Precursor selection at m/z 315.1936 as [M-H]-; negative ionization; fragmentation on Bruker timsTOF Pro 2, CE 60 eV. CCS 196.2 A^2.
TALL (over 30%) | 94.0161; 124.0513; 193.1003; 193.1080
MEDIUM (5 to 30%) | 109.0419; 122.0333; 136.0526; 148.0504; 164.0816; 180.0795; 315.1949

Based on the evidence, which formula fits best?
C16H24N6O
Which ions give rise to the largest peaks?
193.1080 C9H13N4O-, 148.0504 C7H6N3O-, 136.0526 C6H6N3O-, 124.0513 C5H6N3O-, 109.0419 C5H5N2O-
Double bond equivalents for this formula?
8
Give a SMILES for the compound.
CC(C)n1ccnc1CN1CCCN(C(=O)c2cnc[nH]2)CC1
Substance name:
1-(1H-imidazole-5-carbonyl)-4-{[1-(propan-2-yl)-1H-imidazol-2-yl]methyl}-1,4-diazepane
